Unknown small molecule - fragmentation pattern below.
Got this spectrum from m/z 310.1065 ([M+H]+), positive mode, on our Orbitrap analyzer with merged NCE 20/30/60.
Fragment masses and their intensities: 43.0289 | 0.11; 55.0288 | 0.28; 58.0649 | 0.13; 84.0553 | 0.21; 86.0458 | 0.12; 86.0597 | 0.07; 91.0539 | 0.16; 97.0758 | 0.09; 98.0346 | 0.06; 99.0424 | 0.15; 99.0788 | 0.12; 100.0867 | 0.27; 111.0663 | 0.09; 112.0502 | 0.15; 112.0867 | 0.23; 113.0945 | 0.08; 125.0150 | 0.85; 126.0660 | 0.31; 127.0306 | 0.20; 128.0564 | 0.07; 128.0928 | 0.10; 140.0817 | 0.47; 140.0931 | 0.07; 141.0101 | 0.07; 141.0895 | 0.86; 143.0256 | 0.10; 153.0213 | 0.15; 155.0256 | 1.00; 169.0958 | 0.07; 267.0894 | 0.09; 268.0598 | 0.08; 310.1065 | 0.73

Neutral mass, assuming [M+H]+: 310.1065 - 1.0073 = 309.0992 Da.
Candidates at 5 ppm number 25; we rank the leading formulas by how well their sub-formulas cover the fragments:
C13H16ClN5O2 -0.1 ppm, 99%
C9H17FN5O4P -3.2 ppm, 99%
C12H16N5O3P +0.5 ppm, 98%
C10H17ClFN5O3 -3.8 ppm, 98%
C8H13F2N7O4 -1.6 ppm, 83%
Equal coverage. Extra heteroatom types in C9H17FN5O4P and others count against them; C13H16ClN5O2 stands (-0.1 ppm, RDBE 8).
The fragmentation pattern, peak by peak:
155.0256 C8H8ClO+, loss of C5H9N5O
143.0256 C7H8ClO+, loss of C6H9N5O
128.0928 C4H10N5+, loss of C9H7ClO2
127.0306 C7H8Cl+, loss of C6H9N5O2
125.0150 C7H6Cl+, loss of C6H11N5O2; chlorobenzyl
91.0539 C7H7+, loss of C6H10ClN5O2
86.0458 CH4N5+, loss of C12H13ClO2
Bond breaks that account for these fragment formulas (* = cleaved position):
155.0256 *COc1ccc(Cl)cc1C
143.0256 *Oc1ccc(Cl)cc1C
128.0928 *Nc1nnnn1CCC
127.0306 *c1ccc(Cl)cc1C
The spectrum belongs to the C13H16ClN5O2 compound CCCn1nnnc1NC(=O)COc1ccc(Cl)cc1C.
